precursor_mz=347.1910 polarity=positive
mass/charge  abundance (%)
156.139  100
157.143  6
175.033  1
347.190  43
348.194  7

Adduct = [M+H]+
Formula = C18H26N4OS
Fragments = 156.139 C9H18NO+
Smiles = CC(O)CN1CCC(CNCc2csc(-c3ccccn3)n2)CC1
Instrument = Bruker timsTOF Pro 2
Collision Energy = 20 eV
Ccs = 173.8
